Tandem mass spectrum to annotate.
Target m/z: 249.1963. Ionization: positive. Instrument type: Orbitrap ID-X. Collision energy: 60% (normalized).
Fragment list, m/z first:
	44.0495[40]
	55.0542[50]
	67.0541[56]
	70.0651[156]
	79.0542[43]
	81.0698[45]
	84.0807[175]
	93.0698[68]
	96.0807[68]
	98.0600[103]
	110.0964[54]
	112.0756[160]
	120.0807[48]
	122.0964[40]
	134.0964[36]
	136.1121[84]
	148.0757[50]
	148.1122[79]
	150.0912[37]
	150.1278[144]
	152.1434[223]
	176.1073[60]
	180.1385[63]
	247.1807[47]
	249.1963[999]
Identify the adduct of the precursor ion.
[M+H]+
Give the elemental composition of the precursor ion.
C15H25N2O+
Write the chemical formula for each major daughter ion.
152.1434 C10H18N+; 150.1278 C10H16N+; 148.1122 C10H14N+; 136.1121 C9H14N+; 112.0756 C6H10NO+; 98.0600 C5H8NO+; 84.0807 C5H10N+; 70.0651 C4H8N+
Key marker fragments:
84.0807 = tetrahydropyridinium (piperidine type)
Chemical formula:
C15H24N2O
DBE:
5
So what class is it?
Lupin alkaloids / Matrine alkaloids
Tentative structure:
O=C1CCCC2C3CCCN4CCCC(CN12)C34
Dominant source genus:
Sophora
